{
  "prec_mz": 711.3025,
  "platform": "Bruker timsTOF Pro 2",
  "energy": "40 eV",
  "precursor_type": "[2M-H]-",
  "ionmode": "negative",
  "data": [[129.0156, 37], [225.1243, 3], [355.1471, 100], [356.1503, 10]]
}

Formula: C17H22F2N2O4
Product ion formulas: 355.1471 C17H21F2N2O4-; 225.1243 C11H17N2O3-; 129.0156 C6H3F2O-
Give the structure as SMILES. CC(Oc1cccc(F)c1F)C(=O)N1CCN(CCCC(=O)O)CC1
